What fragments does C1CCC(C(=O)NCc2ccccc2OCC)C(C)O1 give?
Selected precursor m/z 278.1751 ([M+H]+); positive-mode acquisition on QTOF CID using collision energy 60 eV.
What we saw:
intense, 30-100%	91.0547 [C7H7+]
moderate, 5-30%	77.0388 [C6H5+] 79.0546 [C6H7+] 107.0495 [C7H7O+] 115.0546 [C9H7+]
faint, 0-5%	105.0709 [C8H9+] 107.0859 [C8H11+] 135.0809 [C9H11O+]
CCS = 164.1
